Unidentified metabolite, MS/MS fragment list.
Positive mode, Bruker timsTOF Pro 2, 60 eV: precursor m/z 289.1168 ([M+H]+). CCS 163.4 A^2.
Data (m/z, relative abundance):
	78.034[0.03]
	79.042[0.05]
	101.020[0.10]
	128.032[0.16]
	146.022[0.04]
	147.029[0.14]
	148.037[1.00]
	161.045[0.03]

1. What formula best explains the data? C13H15F3N2O2
2. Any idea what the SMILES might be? CC1(C)CN(C(=O)c2ccncc2C(F)(F)F)CCO1
